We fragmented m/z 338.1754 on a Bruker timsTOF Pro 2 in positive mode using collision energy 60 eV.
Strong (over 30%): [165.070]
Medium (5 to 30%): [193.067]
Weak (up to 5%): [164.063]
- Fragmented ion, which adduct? [M+H]+
- Formula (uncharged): C21H23NO3
- What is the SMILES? O=C(NC(CO)C1CCOCC1)c1ccc2c(c1)Cc1ccccc1-2
